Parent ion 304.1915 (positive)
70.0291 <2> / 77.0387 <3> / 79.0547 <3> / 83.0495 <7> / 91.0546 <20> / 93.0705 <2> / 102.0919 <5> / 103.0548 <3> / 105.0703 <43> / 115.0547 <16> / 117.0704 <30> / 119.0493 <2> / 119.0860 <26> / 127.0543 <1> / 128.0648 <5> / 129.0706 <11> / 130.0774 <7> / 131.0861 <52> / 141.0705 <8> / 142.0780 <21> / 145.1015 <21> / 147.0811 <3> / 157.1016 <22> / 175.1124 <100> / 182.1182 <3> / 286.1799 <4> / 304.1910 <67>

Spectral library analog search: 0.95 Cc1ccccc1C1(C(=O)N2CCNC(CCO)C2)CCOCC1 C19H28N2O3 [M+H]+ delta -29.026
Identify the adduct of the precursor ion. [M+H]+
What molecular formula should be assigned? C18H25NO3
Precursor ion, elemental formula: C18H26NO3+
Which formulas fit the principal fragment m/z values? 175.1124 C12H15O+; 131.0861 C10H11+; 119.0860 C9H11+; 117.0704 C9H9+; 105.0703 C8H9+
Best-matching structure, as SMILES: C1CN(C(=O)C2(c3ccccc3C)CCOCC2)CC(C)O1
Which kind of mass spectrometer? Bruker timsTOF Pro 2
Energy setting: 20/40/60 eV combined
CCS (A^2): 163.8
